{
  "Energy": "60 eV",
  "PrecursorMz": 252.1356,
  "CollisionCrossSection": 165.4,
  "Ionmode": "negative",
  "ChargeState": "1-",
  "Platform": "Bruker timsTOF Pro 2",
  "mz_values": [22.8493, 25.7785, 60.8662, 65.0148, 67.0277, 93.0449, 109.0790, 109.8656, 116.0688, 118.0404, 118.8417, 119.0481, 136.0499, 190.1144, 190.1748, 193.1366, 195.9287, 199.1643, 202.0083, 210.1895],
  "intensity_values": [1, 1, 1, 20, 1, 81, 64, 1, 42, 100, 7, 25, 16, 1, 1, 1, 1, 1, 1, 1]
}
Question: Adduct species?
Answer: [M-H]-
Question: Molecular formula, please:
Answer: C12H19N3O3
Question: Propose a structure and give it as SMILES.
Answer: CC(C)c1cc(C(=O)NCC(C)(C)C(=O)O)n[nH]1
